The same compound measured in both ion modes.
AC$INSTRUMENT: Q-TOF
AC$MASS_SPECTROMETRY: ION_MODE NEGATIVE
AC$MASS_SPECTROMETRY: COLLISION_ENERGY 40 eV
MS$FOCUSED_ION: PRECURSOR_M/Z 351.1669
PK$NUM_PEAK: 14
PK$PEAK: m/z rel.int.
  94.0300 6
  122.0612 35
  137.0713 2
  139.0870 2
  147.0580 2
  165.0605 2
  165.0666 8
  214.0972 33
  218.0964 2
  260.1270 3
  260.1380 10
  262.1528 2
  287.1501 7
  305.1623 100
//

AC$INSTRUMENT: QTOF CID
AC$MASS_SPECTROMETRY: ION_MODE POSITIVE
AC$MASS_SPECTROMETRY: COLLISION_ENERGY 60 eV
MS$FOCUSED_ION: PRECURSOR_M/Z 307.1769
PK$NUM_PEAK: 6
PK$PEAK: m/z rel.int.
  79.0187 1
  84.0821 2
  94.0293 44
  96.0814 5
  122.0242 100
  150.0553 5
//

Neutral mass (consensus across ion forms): 306.1687 from 351.1669 as [M+HCOO]-; 306.1696 from 307.1769 as [M+H]+
- Formula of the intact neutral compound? C15H22N4O3
- Major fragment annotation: from the [M+HCOO]- precursor, 305.1623 C15H21N4O3-; 260.1380 C14H18N3O2-; 214.0972 C12H12N3O-; 165.0666 C8H9N2O2-; 122.0612 C7H8NO-
- What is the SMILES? CCOc1ccc(C(=O)NC2CCN(CC(N)=O)CC2)cn1
- Identify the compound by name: N-[1-(carbamoylmethyl)piperidin-4-yl]-6-ethoxypyridine-3-carboxamide
